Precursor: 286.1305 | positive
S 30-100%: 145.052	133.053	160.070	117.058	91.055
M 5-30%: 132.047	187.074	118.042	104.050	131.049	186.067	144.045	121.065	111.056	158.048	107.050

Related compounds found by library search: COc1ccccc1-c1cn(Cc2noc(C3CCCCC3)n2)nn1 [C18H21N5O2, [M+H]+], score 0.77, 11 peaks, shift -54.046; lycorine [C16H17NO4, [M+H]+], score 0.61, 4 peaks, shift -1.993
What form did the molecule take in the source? [M+H]+
What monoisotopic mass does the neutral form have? 285.1226
Possible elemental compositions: C11H24FNO2S2 (-0.1 ppm), C14H15N5O2 (+2.3 ppm), C11H21F2NO3S (+7.7 ppm); 22 CHNOPSFCl formulas within 10 ppm
Give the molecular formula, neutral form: C14H15N5O2
Top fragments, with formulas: 186.067 C10H8N3O+; 111.056 C5H7N2O+; 91.055 C7H7+
Structure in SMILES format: CCc1nc(Cn2cc(-c3ccccc3OC)nn2)no1
Which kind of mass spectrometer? Bruker timsTOF Pro 2
Collision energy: 40 eV
Collision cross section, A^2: 168.5
